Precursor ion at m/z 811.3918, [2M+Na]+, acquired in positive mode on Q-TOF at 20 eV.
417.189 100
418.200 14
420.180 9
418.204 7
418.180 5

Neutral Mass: 394.2005
Formula: C22H26N4O3
Fragments: 417.189 C22H26N4NaO3+
